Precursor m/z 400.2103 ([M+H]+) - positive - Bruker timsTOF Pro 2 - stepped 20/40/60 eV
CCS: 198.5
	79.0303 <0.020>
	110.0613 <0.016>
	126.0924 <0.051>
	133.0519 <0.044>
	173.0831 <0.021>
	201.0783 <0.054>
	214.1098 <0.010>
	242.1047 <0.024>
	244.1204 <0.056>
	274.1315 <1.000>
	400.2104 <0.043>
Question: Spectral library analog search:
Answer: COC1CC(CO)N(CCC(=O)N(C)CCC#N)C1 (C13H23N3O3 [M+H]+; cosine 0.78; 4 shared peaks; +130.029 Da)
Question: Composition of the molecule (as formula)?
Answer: C19H25N7O3
Question: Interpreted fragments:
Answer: 274.1315 C13H16N5O2+; 244.1204 C12H14N5O+; 201.0783 C10H9N4O+; 133.0519 C6H5N4+; 126.0924 C7H12NO+
Question: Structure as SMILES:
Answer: COC1(c2nc(-c3cnccn3)no2)CCN(Cc2nc(C(C)(C)C)no2)CC1
